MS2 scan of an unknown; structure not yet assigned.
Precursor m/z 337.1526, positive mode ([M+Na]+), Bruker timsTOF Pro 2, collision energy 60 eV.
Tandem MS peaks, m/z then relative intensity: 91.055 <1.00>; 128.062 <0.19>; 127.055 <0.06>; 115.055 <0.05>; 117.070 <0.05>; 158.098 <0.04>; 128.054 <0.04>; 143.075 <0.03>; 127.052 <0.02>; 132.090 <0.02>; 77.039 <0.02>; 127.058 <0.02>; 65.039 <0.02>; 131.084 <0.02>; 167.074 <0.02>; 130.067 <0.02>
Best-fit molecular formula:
C18H22N2O3
Structural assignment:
CC(C)c1cc(C(=O)N2CCC(CO)(c3ccccc3)C2)no1
Substance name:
{3-phenyl-1-[5-(propan-2-yl)-1,2-oxazole-3-carbonyl]pyrrolidin-3-yl}methanol
